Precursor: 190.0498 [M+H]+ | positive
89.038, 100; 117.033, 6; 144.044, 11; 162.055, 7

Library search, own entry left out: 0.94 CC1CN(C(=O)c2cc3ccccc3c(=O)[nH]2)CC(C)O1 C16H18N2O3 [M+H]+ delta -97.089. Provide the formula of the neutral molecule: C10H7NO3. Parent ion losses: CO (carbon monoxide) to 162.055, CH2O2 (formic acid (or H2O + CO)) to 144.044. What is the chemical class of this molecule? Organoheterocyclic compounds > Isoquinolines and derivatives. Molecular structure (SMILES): O=C(O)c1cc2ccccc2c(=O)[nH]1. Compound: 1-oxo-1,2-dihydroisoquinoline-3-carboxylic acid. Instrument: Orbitrap ID-X. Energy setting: NCE 60%.
